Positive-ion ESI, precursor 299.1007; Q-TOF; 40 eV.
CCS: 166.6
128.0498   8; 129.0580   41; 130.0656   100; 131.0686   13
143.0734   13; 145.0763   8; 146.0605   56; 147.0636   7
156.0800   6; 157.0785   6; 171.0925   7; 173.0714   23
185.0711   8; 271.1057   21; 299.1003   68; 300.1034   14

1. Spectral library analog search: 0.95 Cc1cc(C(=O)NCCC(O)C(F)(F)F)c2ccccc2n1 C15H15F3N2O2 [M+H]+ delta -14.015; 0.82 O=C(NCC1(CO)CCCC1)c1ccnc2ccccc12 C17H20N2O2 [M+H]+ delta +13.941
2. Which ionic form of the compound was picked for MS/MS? [M+H]+
3. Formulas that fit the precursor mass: C9H19FN4O2S2 (+0.3 ppm), C14H13F3N2O2 (+1.7 ppm), C11H20ClFN2O2S (+5.4 ppm); 46 CHNOPSFCl formulas within 10 ppm
4. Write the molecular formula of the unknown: C14H13F3N2O2
5. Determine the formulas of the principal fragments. 271.1057 C13H14F3N2O+, 173.0714 C10H9N2O+, 130.0656 C9H8N+
6. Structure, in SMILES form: O=C(NCCC(O)C(F)(F)F)c1ccnc2ccccc12
